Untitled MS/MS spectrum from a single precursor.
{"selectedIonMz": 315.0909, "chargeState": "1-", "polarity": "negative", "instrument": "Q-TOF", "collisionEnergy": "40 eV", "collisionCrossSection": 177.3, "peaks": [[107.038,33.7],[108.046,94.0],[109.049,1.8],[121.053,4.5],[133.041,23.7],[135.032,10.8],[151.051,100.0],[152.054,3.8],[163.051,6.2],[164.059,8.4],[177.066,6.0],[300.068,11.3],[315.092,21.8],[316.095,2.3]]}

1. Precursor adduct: [M-H]-
2. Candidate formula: C17H17ClN2O2
3. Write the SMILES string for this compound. Clc1cccc(C2CCN(C(=O)c3cncc(C)c3O)C2)c1
